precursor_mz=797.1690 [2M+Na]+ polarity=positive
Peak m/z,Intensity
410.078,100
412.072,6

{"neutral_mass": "387.0889", "formula": "C18H17N3O5S", "instrument": "Bruker timsTOF Pro 2", "collision_energy": "20 eV", "ccs": "278.5"}
